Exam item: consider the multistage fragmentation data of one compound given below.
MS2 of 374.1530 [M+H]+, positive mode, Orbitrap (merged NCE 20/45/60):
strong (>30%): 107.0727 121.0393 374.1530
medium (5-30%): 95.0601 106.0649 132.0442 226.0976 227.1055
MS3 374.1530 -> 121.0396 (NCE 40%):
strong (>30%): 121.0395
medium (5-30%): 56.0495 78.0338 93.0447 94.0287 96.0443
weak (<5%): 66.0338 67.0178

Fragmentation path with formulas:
C19H24N3O3S+ -(C13H19NO2S)-> C6H5N2O+
1. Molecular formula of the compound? C19H23N3O3S
2. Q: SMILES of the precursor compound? N(C(=O)Nc1cccnc1)c1cccc(CS(=O)(=O)C2CCCCC2)c1
